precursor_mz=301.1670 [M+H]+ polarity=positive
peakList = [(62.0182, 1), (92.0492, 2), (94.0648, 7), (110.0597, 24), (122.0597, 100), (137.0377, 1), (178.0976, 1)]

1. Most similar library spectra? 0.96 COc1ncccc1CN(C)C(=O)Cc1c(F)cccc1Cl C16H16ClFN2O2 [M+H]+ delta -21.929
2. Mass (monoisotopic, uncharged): 300.1586
3. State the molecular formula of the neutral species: C16H20N4O2
4. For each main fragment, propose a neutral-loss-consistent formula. 122.0597 C7H8NO+, 110.0597 C6H8NO+, 94.0648 C6H8N+
5. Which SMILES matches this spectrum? COc1ncccc1CN(C)C(=O)c1n[nH]c2c1CCCC2
6. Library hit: N-[(2-METHOXYPYRIDIN-3-YL)METHYL]-N-METHYL-4,5,6,7-TETRAHYDRO-1H-INDAZOLE-3-CARBOXAMIDE
7. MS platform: Orbitrap ID-X
8. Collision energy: 30% (normalized)
